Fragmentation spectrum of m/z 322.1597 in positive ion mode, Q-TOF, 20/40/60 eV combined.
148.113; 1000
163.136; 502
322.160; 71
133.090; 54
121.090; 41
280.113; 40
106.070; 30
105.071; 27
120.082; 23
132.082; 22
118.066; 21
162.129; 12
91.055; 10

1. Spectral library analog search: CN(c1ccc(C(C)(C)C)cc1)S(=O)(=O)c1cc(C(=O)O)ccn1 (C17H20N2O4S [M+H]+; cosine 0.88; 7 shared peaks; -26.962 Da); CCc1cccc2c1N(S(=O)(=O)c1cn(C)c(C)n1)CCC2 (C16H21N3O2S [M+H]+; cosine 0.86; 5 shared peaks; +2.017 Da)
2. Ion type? [M+H]+
3. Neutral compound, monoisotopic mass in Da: 321.1511
4. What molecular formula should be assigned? C16H23N3O2S
5. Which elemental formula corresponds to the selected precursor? C16H24N3O2S+
6. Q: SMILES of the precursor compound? Cc1ccc(C)c(N(C(C)C)S(=O)(=O)c2cn(C)c(C)n2)c1
